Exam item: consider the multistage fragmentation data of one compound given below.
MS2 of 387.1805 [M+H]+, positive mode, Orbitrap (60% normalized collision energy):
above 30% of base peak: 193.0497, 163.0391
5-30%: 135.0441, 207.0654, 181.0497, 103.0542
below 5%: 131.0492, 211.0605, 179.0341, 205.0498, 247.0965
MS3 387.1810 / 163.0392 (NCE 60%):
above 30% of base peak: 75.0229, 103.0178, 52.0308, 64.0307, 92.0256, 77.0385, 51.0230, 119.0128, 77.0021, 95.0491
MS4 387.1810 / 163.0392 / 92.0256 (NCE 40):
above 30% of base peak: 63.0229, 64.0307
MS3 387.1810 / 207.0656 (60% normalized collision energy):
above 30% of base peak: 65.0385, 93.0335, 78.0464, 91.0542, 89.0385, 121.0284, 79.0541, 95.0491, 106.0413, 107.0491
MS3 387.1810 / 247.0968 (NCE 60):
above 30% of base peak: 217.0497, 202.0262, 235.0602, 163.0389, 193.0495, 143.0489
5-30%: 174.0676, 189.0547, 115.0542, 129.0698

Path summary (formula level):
C22H27O6+, minus C13H20O3 gives C9H7O3+
C22H27O6+, minus C11H16O2 gives C11H11O4+
C22H27O6+, minus C8H12O2 gives C14H15O4+
Which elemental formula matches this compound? C22H26O6
Assign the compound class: Flavonoids / Flavans
Compound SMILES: COc1cc(OC)c2c(c1CC(O)C(C)(C)O)OC(c1ccccc1)CC2=O
